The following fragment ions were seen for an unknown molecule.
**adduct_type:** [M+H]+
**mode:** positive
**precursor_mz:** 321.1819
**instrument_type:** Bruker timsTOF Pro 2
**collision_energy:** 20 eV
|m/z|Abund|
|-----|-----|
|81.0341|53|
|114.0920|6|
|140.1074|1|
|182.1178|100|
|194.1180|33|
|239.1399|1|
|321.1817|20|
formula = C17H24N2O4
smiles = O=C(NC1CC2CCC1O2)N(Cc1ccco1)CC1CCCO1
